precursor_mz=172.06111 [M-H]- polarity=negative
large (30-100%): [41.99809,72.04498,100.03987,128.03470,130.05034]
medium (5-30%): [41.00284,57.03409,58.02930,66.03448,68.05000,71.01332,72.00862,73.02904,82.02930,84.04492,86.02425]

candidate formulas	C7H11NO4 (-2.4 ppm)
formula	C7H11NO4
class	Carboxylic acids and derivatives / Amino acids, peptides, and analogues
groups	carboxylic acid, amide, alcohol, pyrrolidine
smiles	CC(=O)N1CC(O)CC1C(=O)O
name	(2R,4S)-1-acetyl-4-hydroxypyrrolidine-2-carboxylic acid
instrument	Orbitrap ID-X
collision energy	NCE 60%
